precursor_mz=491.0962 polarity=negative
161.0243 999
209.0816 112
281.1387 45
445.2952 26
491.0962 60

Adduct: [M+Cl]-
Candidate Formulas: C20H24O12 (0.0 ppm), C12H25ClF4N8S2 (-0.1 ppm), C14H22F6N4O4S (+0.4 ppm), C16H21ClN8O6 (-1.0 ppm); 168 CHNOPSFCl formulas within 5 ppm
Formula: C20H24O12
Fragments: 209.0816 C11H13O4-, 161.0243 C9H5O3-
Class: Coumarins and derivatives / Coumarin glycosides
Np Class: Shikimates and Phenylpropanoids; Coumarins; Simple coumarins
Smiles: O=c1ccc2ccc(OC3OC(COC4OCC(O)C(O)C4O)C(O)C(O)C3O)cc2o1
Reported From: Stellera chamaejasme
Instrument: Orbitrap ID-X
Collision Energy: NCE 20/30/60 merged
